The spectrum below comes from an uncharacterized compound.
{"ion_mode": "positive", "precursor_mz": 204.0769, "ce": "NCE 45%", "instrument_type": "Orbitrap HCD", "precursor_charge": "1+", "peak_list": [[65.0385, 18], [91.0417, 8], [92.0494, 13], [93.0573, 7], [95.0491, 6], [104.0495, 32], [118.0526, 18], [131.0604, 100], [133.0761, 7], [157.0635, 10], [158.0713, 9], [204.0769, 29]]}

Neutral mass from [M+H]+: 204.0769 - 1.0073 = 203.0696 Da.
5 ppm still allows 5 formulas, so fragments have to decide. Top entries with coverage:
C10H9N3O2 +0.7 ppm, 100%
C7H10FN3O3 -4.9 ppm, 23%
C5H10ClN7 +4.9 ppm, 8%
Annotation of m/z 157.0635 as C9H7N3+ requires C10H9N3O2; C7H10FN3O3 cannot supply it.
Fragment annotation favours C10H9N3O2, with a +0.7 ppm error and RDBE of 8.
Peak-by-peak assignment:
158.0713 C9H8N3+, loss of formic acid (or H2O + CO) (CH2O2)
157.0635 C9H7N3+, loss of CH3O2
Fragment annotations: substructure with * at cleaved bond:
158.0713 *c1cc2nccc(C3CC3)n2n1
157.0635 *c1cc2nccc(C3CC3)n2n1
Record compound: 7-cyclopropylpyrazolo[1,5-a]pyrimidine-2-carboxylic acid [C10H9N3O2] O=C(O)c1cc2nccc(C3CC3)n2n1
